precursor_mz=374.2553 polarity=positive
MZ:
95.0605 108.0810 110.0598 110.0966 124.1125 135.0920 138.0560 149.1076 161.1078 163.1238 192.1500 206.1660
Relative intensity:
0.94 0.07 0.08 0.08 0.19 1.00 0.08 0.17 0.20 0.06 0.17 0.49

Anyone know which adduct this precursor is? [M+H]+
What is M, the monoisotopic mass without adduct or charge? 373.2478
Which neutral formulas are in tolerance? C20H31N5O2 (+0.7 ppm), C19H36ClN3O2 (-4.2 ppm), C19H35NO6 (+4.2 ppm); 19 CHNOPSFCl formulas within 10 ppm
MolecularFormula: C20H31N5O2
Annotate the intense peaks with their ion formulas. 206.1660 C12H20N3+, 161.1078 C10H13N2+, 135.0920 C8H11N2+, 124.1125 C8H14N+, 95.0605 C5H7N2+
What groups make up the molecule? amide, tertiary amine, piperidine, pyrazole
Annotation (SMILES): CCN1CCCC(CN(C)C(=O)Cc2c(C)noc2C)C1c1cnn(C)c1
MS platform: Bruker timsTOF Pro 2
CE: 40 eV
CCS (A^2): 186.2
